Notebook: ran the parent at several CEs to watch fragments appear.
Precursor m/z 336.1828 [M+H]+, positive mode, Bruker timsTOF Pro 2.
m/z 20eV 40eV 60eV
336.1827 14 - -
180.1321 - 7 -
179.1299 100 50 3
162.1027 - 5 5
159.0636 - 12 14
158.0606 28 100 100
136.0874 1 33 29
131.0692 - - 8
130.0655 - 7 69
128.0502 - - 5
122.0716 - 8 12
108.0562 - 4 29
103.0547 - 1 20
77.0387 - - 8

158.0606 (C10H8NO+) becomes the base peak at high energy, while 179.1299 (C9H15N4+) holds that role at low energy.
1. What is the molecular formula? C19H21N5O
2. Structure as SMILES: Cc1[nH]c2ccccc2c1C(=O)N1CCCN(c2cccnn2)CC1
